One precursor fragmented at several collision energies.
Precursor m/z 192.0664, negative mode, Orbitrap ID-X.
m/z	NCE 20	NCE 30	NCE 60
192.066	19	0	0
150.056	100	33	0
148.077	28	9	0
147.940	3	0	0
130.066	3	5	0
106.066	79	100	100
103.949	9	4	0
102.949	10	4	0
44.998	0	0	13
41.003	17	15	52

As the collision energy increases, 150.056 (C8H8NO2-) gives way to 106.066 (C7H8N-) as the dominant ion.
Adduct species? [M-H]-
Major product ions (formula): 150.056 C8H8NO2-, 148.077 C9H10NO-, 106.066 C7H8N-, 44.998 CHO2-, 41.003 C2HO-
Best-fit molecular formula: C10H11NO3
SMILES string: CC(=O)Nc1c(C)cccc1C(=O)O
Compound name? 2-Acetamido-3-methylbenzoic acid
